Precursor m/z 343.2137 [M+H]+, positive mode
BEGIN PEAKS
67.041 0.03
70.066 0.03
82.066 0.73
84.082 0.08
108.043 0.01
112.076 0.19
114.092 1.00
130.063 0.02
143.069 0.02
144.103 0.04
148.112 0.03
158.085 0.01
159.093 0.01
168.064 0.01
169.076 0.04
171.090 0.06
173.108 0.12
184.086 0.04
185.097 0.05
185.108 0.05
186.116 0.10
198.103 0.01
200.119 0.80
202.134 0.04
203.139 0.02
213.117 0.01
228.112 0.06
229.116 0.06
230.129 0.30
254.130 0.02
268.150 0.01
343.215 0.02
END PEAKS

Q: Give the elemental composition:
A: C19H26N4O2
Q: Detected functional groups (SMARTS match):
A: amide, methoxy, tertiary amine, benzene ring, pyridine, pyrrolidine
Q: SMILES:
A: COC1CC(C(=O)NCc2cc(N(C)C)nc3ccccc23)N(C)C1
Q: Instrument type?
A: Bruker timsTOF Pro 2
Q: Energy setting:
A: 40 eV
Q: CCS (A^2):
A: 260.2
